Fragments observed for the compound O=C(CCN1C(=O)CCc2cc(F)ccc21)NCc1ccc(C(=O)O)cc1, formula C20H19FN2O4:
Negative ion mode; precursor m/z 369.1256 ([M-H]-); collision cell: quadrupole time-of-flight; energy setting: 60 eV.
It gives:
164.051 100 C9H7FNO-
162.035 51
134.041 40 C8H5FN-
162.056 30 C9H8NO2-
171.055 12 C10H7N2O-
160.065 10 C9H8N2O-
144.046 10 C9H6NO-
160.039 10 C9H6NO2-
142.030 7 C9H4NO-
159.056 6 C9H7N2O-
116.049 6 C8H6N-
213.067 6 C12H9N2O2-
